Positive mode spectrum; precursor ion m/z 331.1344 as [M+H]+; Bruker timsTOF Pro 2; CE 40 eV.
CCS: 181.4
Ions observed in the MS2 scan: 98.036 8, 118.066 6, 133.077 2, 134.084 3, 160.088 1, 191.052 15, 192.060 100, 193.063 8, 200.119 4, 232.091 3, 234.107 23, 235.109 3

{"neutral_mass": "330.1263", "precursor_ion": "C15H19N6OS+", "fragments": "234.107 C12H16N3S+; 192.060 C9H10N3S+; 98.036 C3H4N3O+", "formula": "C15H18N6OS", "rdbe": "10", "groups": "thioether; benzene ring", "smiles": "CCCn1c(SCc2nc(=O)[nH][nH]2)nnc1-c1cccc(C)c1"}
